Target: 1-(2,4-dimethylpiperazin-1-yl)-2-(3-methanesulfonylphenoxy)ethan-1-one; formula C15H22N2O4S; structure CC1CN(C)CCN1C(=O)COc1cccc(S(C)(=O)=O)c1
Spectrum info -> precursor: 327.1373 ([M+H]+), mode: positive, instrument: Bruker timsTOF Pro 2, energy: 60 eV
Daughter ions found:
<mz>70.0657 72.0804 77.0383 84.0446 84.0808 85.0519 94.0415 97.0763 98.0838 105.0334 112.0992 123.0439</mz>
<intensity>248 179 570 180 278 1000 444 243 268 361 267 439</intensity>
